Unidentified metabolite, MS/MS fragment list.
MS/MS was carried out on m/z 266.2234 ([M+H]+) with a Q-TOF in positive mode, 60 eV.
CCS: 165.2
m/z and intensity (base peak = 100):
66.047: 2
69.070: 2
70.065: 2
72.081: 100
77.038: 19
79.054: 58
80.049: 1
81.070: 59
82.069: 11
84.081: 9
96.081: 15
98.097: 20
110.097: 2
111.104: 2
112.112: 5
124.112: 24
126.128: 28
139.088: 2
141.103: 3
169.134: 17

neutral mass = 265.2154
formula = C15H27N3O
rdbe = 4
smiles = CCN1CCCC(CNC(=O)NC2C=CCCC2)C1
